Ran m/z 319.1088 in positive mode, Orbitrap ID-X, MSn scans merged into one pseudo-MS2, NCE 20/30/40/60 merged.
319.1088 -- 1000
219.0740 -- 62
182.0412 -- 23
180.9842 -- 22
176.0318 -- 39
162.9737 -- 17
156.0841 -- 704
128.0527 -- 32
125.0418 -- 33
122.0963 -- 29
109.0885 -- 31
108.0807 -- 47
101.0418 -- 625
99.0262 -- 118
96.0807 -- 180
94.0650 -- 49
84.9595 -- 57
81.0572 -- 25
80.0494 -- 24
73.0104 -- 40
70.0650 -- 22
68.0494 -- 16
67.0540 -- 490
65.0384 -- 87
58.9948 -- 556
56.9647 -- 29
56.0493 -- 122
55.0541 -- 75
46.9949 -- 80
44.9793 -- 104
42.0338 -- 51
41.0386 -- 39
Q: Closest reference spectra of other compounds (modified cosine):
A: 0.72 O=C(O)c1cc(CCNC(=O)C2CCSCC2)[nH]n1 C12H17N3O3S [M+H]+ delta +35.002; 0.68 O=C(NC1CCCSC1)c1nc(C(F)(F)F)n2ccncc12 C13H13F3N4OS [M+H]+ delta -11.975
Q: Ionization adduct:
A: [M+H]+
Q: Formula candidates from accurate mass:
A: C14H17F3N2OS (+0.5 ppm), C12H14N8OS (+1.2 ppm), C19H14N2O3 (+3.4 ppm), C11H15F5N2O3 (+3.9 ppm), C9H12F2N8O3 (+4.7 ppm); 34 CHNOPSFCl formulas within 5 ppm
Q: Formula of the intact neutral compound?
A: C14H17F3N2OS
Q: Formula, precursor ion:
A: C14H18F3N2OS+
Q: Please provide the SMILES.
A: C1C(Oc2ccnc(C(F)(F)F)c2)CN1C1CCSCC1
